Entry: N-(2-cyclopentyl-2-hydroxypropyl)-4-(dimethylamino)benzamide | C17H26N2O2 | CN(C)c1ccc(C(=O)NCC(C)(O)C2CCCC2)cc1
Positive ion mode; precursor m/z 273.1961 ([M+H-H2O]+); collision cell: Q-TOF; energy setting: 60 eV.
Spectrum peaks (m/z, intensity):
[148.0766,100.0]
[91.0555,67.0]
[105.0579,53.2]
[120.0817,47.8]
[77.0395,43.8]
[104.0505,35.1]
[79.0554,17.0]
[118.0652,16.6]
